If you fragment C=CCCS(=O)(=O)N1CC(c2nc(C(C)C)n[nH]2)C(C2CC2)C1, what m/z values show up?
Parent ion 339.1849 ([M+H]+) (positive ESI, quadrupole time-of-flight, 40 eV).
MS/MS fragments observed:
>30%: 191.131 [C10H15N4+] / 192.150 [C11H18N3+] | 5-30%: 112.087 [C5H10N3+] / 138.103 [C7H12N3+] / 150.103 [C8H12N3+] / 162.104 [C9H12N3+] / 176.119 [C10H14N3+] / 177.118 / 178.135 [C10H16N3+] / 205.146 [C11H17N4+] / 219.161 [C12H19N4+] / 221.177 [C12H21N4+]
Ion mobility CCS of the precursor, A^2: 181.0
